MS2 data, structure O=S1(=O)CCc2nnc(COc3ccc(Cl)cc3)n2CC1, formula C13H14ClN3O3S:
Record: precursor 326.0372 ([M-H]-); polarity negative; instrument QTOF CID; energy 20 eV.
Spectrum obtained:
mz,intensity,formula
126.9955,100,C6H4ClO-
326.0364,90,C13H13ClN3O3S-
260.0600,42,C13H11ClN3O-
234.0439,30,C11H9ClN3O-
90.9860,27,C2H3O2S-
198.0344,9,C7H8N3O2S-
262.0769,6,C13H13ClN3O-
290.0585,3,C13H12N3O3S-
